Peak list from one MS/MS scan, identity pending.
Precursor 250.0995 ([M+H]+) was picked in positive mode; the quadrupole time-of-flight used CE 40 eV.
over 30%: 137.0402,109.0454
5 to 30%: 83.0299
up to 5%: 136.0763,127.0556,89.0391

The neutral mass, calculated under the [M+H]+ assumption, is 250.0995 - 1.0073 = 249.0922 Da.
Elemental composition C12H12FN3O2 (+3.5 ppm, RDBE 8), picked from 13 formulas within 10 ppm.
Assign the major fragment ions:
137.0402 C8H6FO+, loss of C4H7N3O
109.0454 C7H6F+, loss of C5H7N3O2; fluorobenzyl
Observed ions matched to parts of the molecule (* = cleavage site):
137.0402 *C(=O)c1ccc(F)c(C)c1
109.0454 *c1ccc(F)c(C)c1
Identified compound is 4-fluoro-3-methyl-N-[(5-methyl-1,2,4-oxadiazol-3-yl)methyl]benzamide; C12H12FN3O2; Cc1nc(CNC(=O)c2ccc(F)c(C)c2)no1
